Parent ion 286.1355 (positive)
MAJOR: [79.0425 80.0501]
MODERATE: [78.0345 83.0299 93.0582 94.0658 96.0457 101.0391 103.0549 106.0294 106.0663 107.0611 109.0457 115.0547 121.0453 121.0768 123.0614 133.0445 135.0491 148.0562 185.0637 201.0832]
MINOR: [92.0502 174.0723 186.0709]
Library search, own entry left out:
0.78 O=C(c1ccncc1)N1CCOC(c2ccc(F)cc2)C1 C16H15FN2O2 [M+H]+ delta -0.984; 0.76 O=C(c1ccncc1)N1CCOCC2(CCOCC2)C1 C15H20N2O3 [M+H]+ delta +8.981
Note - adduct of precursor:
[M+H]+
Formula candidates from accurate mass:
C16H16FN3O (+1.7 ppm), C10H18F3N3O3 (-6.3 ppm), C10H21ClFN3O3 (+9.4 ppm); 21 CHNOPSFCl formulas within 10 ppm
MolecularFormula:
C16H16FN3O
Annotate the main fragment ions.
201.0832 C12H10FN2+; 135.0491 C8H6FN+; 133.0445 C9H6F+; 109.0457 C7H6F+; 106.0294 C6H4NO+
Which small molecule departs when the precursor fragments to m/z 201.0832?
C4H7NO
Proposed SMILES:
O=C(c1ccncc1)N1CCNCC1c1cccc(F)c1
Which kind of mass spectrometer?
Bruker timsTOF Pro 2
Collision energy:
60 eV
CCS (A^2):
170.5
